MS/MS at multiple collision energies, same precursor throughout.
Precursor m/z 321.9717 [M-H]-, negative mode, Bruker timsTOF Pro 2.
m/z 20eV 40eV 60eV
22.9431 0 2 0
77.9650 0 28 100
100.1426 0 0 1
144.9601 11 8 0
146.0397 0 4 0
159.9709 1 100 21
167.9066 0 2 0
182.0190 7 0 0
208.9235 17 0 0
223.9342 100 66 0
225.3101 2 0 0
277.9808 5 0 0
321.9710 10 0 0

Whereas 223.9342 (C6H4Cl2NO2S-) is the most intense fragment under gentle conditions, 77.9650 (NO2S-) prevails under harsh ones.
{"formula": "C11H11Cl2NO4S", "name": "3-(2,4-dichlorobenzenesulfonamido)cyclobutane-1-carboxylic acid", "smiles": "O=C(O)C1CC(NS(=O)(=O)c2ccc(Cl)cc2Cl)C1"}
